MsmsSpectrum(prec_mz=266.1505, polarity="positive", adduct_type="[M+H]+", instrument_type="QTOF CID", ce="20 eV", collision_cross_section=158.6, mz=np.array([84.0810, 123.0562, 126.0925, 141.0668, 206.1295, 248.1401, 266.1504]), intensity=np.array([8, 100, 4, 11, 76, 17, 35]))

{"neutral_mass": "265.1426", "precursor_ion": "C13H20N3O3+", "fragments": "248.1401 C13H18N3O2+, 206.1295 C11H16N3O+, 126.0925 C7H12NO+, 123.0562 C6H7N2O+, 84.0810 C5H10N+", "neutral_losses": "H2O (water) to 248.1401, C2H4O2 (acetic acid) to 206.1295", "diagnostic_ions": "84.0810 = tetrahydropyridinium (piperidine type)", "formula": "C13H19N3O3", "rdbe": "6", "groups": "carboxylic acid; amide; piperidine; pyrazole", "smiles": "Cc1cc(C(=O)N2CCCCC2CC(=O)O)nn1C"}
